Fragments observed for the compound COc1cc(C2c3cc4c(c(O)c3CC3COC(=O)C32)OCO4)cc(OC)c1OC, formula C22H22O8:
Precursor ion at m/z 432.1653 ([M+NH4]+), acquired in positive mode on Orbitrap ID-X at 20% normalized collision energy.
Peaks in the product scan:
203.0703 8 C12H11O3+
247.0602 100 C13H11O5+
